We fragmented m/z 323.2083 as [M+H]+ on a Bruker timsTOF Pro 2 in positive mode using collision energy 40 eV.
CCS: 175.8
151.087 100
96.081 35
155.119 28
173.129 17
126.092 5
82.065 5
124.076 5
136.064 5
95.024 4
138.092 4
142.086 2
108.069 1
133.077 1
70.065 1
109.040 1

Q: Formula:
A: C16H26N4O3
Q: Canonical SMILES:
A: CNC(=O)CC1(O)CCCN(C(=O)c2c[nH]nc2C(C)(C)C)C1
